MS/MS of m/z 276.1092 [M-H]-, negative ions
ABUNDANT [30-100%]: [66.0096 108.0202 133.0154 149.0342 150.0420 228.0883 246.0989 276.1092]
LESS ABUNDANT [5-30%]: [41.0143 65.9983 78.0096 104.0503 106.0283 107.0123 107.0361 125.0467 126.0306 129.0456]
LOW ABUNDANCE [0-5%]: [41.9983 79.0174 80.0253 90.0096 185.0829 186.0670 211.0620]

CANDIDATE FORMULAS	C9H19ClF3N3O (-1.4 ppm), C12H18ClF2N3 (+2.7 ppm), C12H15N5O3 (-3.7 ppm); 9 CHNOPSFCl formulas within 5 ppm
FORMULA	C12H15N5O3
PRECURSOR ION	C12H14N5O3-
FRAGMENTS	228.0883 C11H10N5O-; 150.0420 C5H4N5O-; 133.0154 C5HN4O-
SMILES	C=C1C(CO)C(O)CC1n1cnc2c(=O)nc(N)[nH]c21
NAME	Entecavir
INSTRUMENT	Orbitrap ID-X, MSn scans merged into one pseudo-MS2
COLLISION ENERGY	merged NCE 20/30/40/60
